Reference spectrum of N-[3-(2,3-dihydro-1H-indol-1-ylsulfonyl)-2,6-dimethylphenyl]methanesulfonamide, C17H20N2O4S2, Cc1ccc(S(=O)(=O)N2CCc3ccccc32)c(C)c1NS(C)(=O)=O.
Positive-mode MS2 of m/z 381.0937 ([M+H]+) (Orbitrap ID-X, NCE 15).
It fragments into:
213.0658   177, 119.0725   1000, 118.0652   220
